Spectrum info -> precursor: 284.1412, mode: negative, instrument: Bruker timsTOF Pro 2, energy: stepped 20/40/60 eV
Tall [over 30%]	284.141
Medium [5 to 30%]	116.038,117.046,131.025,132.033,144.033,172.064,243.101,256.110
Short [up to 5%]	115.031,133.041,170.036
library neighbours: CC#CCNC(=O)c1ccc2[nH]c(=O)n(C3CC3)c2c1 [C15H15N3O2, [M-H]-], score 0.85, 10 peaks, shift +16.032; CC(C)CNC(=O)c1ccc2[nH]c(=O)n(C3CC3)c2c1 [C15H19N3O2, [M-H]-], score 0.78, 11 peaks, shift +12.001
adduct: [M-H]-
neutral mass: 285.1477
formula: C16H19N3O2
precursor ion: C16H18N3O2-
smiles: C1CC1n1c(=O)[nH]c2ccc(C(=O)NCC(=C)CC)cc21
